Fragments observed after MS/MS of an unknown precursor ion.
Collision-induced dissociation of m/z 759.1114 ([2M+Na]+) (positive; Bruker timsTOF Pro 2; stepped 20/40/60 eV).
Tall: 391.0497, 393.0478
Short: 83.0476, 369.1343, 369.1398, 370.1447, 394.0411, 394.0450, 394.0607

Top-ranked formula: C16H17ClN2O4S. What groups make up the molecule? amide, sulfone, methoxy, benzene ring, pyridine, aryl chloride. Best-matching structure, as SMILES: CCS(=O)(=O)c1ccc(Cl)cc1C(=O)N(C)c1ccc(OC)nc1. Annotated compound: 5-chloro-2-(ethanesulfonyl)-N-(6-methoxypyridin-3-yl)-N-methylbenzamide.
